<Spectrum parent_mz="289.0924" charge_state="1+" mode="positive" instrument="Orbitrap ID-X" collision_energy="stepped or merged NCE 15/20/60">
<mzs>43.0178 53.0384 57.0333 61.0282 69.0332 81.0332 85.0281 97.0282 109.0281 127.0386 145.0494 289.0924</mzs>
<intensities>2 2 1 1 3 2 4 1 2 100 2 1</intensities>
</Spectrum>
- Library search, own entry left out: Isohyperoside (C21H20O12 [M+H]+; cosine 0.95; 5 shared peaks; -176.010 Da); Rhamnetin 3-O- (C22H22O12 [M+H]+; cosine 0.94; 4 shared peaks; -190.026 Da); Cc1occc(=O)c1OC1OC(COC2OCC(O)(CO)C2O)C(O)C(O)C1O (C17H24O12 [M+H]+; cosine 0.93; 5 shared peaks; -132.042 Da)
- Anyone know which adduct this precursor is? [M+H]+
- Possible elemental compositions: C8H13ClN8O2 (+0.4 ppm), C12H16O8 (+2.1 ppm), C13H18ClFN2S (-4.2 ppm), C10H21FO4S2 (-4.9 ppm); 20 CHNOPSFCl formulas within 5 ppm
- Which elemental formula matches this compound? C12H16O8
- What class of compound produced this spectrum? Organic oxygen compounds > Organooxygen compounds > Carbohydrates and carbohydrate conjugates
- Name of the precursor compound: Dianthoside
- Deduced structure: Cc1occc(=O)c1OC1OC(CO)C(O)C(O)C1O
